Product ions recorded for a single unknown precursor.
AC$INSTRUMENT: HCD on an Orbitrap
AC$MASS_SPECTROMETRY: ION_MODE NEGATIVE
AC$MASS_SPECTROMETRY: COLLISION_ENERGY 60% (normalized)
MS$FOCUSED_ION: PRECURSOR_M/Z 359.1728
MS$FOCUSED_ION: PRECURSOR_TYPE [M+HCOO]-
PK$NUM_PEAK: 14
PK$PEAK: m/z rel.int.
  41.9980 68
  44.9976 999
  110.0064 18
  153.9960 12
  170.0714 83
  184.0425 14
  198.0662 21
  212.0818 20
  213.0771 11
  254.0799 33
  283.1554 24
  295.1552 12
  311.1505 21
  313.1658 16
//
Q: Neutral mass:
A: 314.1743
Q: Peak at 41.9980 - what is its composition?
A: CNO-
Q: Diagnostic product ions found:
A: 41.9980 = cyanate
Q: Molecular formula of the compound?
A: C17H22N4O2
Q: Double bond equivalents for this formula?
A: 9
Q: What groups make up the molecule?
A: amide; alcohol; aniline nitrogen; benzene ring; pyrimidine
Q: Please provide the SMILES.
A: c1(Nc2cccc(C(=O)NC(CO)C(C)CC)c2)ncccn1
